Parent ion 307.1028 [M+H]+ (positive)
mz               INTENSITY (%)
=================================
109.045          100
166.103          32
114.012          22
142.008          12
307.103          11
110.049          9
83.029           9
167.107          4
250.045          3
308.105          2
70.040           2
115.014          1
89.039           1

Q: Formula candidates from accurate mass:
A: C14H15FN4OS (+1.5 ppm), C11H19N2O6P (-8.3 ppm), C14H12F2N4O2 (+8.8 ppm), C8H15ClF4N6 (-9.0 ppm); 52 CHNOPSFCl formulas within 10 ppm
Q: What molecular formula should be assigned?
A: C14H15FN4OS
Q: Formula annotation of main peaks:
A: 166.103 C10H13FN+; 142.008 C4H4N3OS+; 114.012 C3H4N3S+; 109.045 C7H6F+
Q: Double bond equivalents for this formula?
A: 9
Q: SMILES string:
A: O=C(CSc1nnc[nH]1)N(Cc1ccccc1F)C1CC1
Q: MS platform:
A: Bruker timsTOF Pro 2
Q: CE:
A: 20/40/60 eV combined
Q: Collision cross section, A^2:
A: 166.7
